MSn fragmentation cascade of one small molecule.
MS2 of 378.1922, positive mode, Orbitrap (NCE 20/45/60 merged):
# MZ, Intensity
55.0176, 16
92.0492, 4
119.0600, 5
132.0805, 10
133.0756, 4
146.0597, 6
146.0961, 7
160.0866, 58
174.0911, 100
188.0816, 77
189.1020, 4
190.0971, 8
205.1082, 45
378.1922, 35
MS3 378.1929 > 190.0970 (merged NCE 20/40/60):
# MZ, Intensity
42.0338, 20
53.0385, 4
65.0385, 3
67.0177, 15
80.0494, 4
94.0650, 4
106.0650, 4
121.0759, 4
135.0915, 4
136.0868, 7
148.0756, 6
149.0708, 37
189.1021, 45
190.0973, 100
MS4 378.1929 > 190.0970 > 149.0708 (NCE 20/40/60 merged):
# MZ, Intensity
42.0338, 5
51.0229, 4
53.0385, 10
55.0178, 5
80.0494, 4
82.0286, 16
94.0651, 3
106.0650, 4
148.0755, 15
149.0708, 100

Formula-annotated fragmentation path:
C21H24N5O2+ -(C11H12N2O)-> C10H12N3O+ -(C2H3N)-> C8H9N2O+
- State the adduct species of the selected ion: [M+H]+
- What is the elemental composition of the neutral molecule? C21H23N5O2
- Structure, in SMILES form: Cc1nc2c(cc1C(=O)NC(C)c1ccc3c(c1)CCC(=O)N3)c(C)nn2C
